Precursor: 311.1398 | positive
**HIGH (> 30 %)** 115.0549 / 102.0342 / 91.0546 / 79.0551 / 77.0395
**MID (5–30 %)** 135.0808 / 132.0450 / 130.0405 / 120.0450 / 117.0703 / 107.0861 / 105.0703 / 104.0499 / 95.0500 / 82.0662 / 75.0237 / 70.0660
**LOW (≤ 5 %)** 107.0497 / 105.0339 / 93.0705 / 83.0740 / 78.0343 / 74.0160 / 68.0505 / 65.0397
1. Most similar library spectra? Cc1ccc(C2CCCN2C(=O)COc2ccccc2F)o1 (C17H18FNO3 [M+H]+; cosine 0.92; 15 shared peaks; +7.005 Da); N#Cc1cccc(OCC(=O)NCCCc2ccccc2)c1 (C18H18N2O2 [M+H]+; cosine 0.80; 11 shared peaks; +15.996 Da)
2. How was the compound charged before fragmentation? [M+H]+
3. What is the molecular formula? C18H18N2O3
4. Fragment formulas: 117.0703 C9H9+; 115.0549 C9H7+; 105.0703 C8H9+; 104.0499 C7H6N+; 102.0342 C7H4N+; 91.0546 C7H7+; 79.0551 C6H7+; 77.0395 C6H5+
5. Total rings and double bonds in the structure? 11
6. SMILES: O(CC(=O)N1CCCC1c1ccc(C)o1)c1ccccc1C#N
7. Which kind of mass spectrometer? Bruker timsTOF Pro 2
8. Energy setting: 60 eV
